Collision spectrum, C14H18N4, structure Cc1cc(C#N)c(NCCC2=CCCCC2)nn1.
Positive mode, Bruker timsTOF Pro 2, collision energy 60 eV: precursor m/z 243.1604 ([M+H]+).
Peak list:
{67.0548/0.727[C5H7+] 79.0294/0.417 79.0547/0.457[C6H7+] 91.0295/1.000[C5H3N2+] 92.0373/0.603[C5H4N2+] 120.0556/0.659[C6H6N3+] 135.0671/0.462[C6H7N4+] 147.0670/0.590[C7H7N4+]}
